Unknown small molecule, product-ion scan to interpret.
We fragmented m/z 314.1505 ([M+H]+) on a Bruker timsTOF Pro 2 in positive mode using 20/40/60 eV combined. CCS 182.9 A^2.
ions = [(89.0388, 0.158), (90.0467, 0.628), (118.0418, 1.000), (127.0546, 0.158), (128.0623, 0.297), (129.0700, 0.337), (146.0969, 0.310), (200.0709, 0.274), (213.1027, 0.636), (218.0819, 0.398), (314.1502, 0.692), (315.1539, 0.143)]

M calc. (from [M+H]+): 314.1505 - 1.0073 = 313.1432 Da
Got 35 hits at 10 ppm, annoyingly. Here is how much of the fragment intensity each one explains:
C8H21FN7O3P +1.5 ppm, 93%
C17H19N3O3 +1.9 ppm, 97%
C12H20ClN7O +4.6 ppm, 93%
C11H20N7O2P +5.2 ppm, 88%
Top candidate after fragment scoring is C17H19N3O3 at +1.9 ppm with RDBE 10.
Proposed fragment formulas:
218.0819 C12H12NO3+, loss of C5H8N2
213.1027 C13H13N2O+, loss of C4H7NO2
200.0709 C12H10NO2+, loss of C5H10N2O
146.0969 C10H12N+, loss of C7H8N2O3
90.0467 C7H6+, loss of C10H14N3O3
Identified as Cc1cc(C)n(Cc2ccc(C(=O)NC3(C(=O)O)CC3)cc2)n1 (molecular formula C17H19N3O3).
